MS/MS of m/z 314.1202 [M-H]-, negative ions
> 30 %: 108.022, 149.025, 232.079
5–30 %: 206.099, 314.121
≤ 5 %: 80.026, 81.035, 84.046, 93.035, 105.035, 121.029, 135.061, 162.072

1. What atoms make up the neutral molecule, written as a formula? C18H18FNO3
2. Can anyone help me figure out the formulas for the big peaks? 206.099 C12H13FNO-; 149.025 C8H5O3-; 108.022 C6H4O2-; 105.035 C7H5O-
3. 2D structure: O=C(COc1ccccc1O)N1CCC(c2ccc(F)cc2)C1
4. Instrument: Bruker timsTOF Pro 2
5. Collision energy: 20/40/60 eV combined
6. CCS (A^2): 174.1
